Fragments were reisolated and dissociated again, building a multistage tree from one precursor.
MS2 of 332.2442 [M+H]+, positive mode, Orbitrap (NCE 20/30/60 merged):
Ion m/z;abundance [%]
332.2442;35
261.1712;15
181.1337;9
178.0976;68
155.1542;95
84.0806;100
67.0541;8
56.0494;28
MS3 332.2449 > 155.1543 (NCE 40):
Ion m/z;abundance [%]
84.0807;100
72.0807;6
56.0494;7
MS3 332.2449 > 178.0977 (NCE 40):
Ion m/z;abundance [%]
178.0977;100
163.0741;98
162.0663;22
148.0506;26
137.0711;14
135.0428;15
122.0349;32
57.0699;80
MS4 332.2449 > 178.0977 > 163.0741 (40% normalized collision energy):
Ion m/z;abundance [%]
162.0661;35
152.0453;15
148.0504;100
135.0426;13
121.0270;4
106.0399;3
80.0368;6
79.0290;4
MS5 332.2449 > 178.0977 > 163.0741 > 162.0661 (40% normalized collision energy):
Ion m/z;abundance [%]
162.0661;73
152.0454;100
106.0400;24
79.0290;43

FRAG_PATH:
C18H30N5O+ -(C9H11N3O)-> C9H19N2+
C18H30N5O+ -(C9H18N2)-> C9H12N3O+ -(CH3)-> C8H9N3O+ -(H)-> C8H8N3O+
Molecular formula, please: C18H29N5O
Can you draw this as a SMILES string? CC(C)(C)c1ncc(NC(=O)N2CCCC(N3CCCC3)C2)cn1
